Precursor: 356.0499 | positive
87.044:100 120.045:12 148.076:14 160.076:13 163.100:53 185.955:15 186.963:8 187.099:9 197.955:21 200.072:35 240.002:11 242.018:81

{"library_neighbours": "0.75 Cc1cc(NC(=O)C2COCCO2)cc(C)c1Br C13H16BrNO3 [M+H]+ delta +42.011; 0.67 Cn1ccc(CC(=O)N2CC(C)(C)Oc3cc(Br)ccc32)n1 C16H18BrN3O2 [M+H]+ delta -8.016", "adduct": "[M+H]+", "formula": "C15H18BrNO4", "fragments": "242.018 C10H13BrNO+; 200.072 C12H10NO2+; 197.955 C7H5BrNO+; 185.955 C6H5BrNO+; 163.100 C10H13NO+; 160.076 C10H10NO+; 148.076 C9H10NO+; 87.044 C4H7O2+", "groups": "amide, benzene ring, aryl bromide", "smiles": "CC1(C)CN(C(=O)C2COCCO2)c2ccc(Br)cc2O1", "instrument": "Bruker timsTOF Pro 2", "collision_energy": "40 eV", "ccs": "171.0"}
